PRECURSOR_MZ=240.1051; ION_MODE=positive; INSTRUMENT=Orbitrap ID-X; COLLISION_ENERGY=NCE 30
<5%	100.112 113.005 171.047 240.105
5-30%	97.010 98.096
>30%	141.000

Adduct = [M+H]+
Formula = C12H17NO2S
Precursor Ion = C12H18NO2S+
Fragments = 141.000 C6H5O2S+; 98.096 C6H12N+; 97.010 C5H5S+
Smiles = c1cc(C(=O)O)sc1CN1CCCC(C)C1
